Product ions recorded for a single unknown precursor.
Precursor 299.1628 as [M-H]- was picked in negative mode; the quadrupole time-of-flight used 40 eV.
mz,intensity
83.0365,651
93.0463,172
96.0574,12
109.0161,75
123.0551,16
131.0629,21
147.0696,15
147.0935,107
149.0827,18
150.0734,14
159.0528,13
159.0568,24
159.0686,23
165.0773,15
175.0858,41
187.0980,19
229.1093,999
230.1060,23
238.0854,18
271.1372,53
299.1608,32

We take [M-H]-, so the intact neutral weighs 299.1628 + 1.0073 = 300.1701 Da.
Note: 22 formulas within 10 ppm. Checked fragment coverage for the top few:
C15H20N6O +0.7 ppm, 97%
C15H28N2S2 +2.3 ppm, 60%
C10H20F4N6 +5.1 ppm, 80%
C14H24N2O5 +5.2 ppm, 67%
C15H25FN2OS +9.7 ppm, 64%
On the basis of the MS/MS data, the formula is C15H20N6O (+0.7 ppm; 9 rings and double bonds).
Consistent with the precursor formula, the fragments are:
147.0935 C9H11N2-, loss of C6H8N4O
109.0161 C3HN4O-, loss of C12H18N2
93.0463 C5H5N2-, loss of C10H14N4O
83.0365 C2H3N4-, loss of C13H16N2O
Annotated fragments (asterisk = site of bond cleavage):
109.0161 *C(=O)Nc1nncn1*
93.0463 *N(*)c1ccccn1
83.0365 *Nc1nncn1*
Taken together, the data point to c1ccnc(N2CC(C)C(C(=O)Nc3nncn3CC)C2)c1 (C15H20N6O).
